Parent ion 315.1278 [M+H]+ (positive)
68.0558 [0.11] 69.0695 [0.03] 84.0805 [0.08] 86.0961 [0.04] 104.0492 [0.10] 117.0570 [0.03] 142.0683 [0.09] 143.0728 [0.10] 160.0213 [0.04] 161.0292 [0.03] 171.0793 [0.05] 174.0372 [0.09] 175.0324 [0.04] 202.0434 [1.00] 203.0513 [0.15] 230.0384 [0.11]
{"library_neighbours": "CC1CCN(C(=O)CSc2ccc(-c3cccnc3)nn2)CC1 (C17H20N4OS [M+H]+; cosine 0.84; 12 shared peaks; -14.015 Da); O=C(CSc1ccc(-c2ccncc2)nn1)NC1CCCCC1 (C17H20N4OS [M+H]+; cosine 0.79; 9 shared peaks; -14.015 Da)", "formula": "C16H18N4OS", "fragments": "230.0384 C11H8N3OS+; 202.0434 C10H8N3S+; 142.0683 C7H12NS+; 86.0961 C5H12N+; 84.0805 C5H10N+", "diagnostic_ions": "84.0805 = tetrahydropyridinium (piperidine type)", "smiles": "O=C(CSc1ccc(-c2ccncc2)nn1)N1CCCCC1", "instrument": "Orbitrap ID-X", "collision_energy": "NCE 45"}
